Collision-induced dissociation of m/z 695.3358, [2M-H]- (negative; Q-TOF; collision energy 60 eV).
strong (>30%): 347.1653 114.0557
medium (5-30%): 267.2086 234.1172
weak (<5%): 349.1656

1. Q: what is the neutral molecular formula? C15H28N2O5S
2. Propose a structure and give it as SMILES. CC(C)(C)C1OCCCC1CNS(=O)(=O)N1CCCC1C(=O)O
